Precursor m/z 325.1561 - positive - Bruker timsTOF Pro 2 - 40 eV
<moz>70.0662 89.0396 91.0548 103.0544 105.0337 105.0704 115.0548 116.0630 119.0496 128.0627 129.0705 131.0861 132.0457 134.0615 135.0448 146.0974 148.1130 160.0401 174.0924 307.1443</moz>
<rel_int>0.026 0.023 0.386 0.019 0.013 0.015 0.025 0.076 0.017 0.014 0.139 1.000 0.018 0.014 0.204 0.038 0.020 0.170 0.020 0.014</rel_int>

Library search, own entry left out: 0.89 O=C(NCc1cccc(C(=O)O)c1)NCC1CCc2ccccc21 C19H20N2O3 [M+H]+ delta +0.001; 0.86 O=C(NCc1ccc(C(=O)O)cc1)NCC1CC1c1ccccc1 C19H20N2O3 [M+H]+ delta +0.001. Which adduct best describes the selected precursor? [M+H]+. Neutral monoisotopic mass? 324.1474. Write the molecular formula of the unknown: C19H20N2O3. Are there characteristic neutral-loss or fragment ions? 91.0548 = benzyl/tropylium. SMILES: O=C(NCc1cccc(C(=O)O)c1)NCC1CC1c1ccccc1.
